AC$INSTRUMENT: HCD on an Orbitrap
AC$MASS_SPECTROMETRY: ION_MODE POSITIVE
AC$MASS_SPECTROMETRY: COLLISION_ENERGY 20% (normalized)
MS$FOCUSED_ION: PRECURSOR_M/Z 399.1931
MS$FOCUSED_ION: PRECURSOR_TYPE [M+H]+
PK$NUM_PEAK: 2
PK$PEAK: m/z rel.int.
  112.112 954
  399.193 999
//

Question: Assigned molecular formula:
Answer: C23H22N6O
Question: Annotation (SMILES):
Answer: N#Cc1ccc(-c2nc(-c3ccc4c(c3)ncn4CCN3CCCCC3)no2)cc1
Question: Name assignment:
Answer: 4-(3-{1-[2-(PIPERIDIN-1-YL)ETHYL]-1H-1,3-BENZODIAZOL-5-YL}-1,2,4-OXADIAZOL-5-YL)BENZONITRILE
